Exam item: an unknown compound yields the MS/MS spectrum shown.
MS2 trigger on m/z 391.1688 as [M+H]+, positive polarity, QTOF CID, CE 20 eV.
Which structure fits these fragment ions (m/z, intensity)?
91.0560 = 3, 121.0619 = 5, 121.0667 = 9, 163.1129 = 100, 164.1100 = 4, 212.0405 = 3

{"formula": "C20H26N2O4S", "smiles": "CCCOc1ccc(CNC(=O)c2cc(S(=O)(=O)NC)ccc2C)c(C)c1", "name": "2-methyl-N-[(2-methyl-4-propoxyphenyl)methyl]-5-(methylsulfamoyl)benzamide"}
